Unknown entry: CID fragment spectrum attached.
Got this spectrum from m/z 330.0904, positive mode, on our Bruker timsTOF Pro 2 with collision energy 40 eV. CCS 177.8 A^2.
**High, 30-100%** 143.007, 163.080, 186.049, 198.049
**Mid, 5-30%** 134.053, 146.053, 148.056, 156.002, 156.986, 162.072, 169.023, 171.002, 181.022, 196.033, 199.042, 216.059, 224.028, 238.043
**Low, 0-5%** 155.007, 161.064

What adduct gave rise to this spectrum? [M+H]+
Which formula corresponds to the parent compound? C15H17ClFNO4
Annotated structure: CCOC(=O)CC(=O)NC1CCOC1c1ccc(Cl)c(F)c1
Best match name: rac-ethyl 2-{[(2R,3S)-2-(4-chloro-3-fluorophenyl)oxolan-3-yl]carbamoyl}acetate
